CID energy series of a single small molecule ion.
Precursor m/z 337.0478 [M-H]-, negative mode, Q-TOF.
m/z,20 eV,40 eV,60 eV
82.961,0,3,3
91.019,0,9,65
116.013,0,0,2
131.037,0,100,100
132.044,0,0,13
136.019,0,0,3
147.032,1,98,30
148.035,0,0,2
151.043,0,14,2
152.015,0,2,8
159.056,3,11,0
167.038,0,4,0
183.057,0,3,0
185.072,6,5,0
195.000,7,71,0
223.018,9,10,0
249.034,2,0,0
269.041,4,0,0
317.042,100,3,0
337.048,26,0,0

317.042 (C12H11F2N2O4S-) rules the low-energy spectrum, and 131.037 (C8H5NO-) rules the high-energy one.
{"fragments": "317.042 C12H11F2N2O4S-, 131.037 C8H5NO-", "formula": "C12H13F3N2O4S", "smiles": "CC(=O)Nc1ccc(S(=O)(=O)N2CC(OC(F)F)C2)cc1F"}
